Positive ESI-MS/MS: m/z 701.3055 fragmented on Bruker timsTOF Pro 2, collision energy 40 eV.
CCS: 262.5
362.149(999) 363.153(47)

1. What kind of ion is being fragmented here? [2M+Na]+
2. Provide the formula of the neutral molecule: C19H21N3O3
